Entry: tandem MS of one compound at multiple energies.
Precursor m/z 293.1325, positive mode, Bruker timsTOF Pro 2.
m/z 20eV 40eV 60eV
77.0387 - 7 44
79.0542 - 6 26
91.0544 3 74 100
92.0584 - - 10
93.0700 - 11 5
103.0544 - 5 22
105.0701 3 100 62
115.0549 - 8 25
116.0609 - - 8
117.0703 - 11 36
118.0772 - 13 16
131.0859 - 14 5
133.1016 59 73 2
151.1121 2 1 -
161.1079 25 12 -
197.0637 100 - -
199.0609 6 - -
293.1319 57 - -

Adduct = [M+H]+
Fragments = 197.0637 C10H13O2S+, 133.1016 C10H13+, 131.0859 C10H11+, 117.0703 C9H9+, 115.0549 C9H7+, 79.0542 C6H7+, 77.0387 C6H5+
Formula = C15H20N2O2S
Smiles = Cc1cc(C)n(S(=O)(=O)c2ccc(C(C)(C)C)cc2)n1
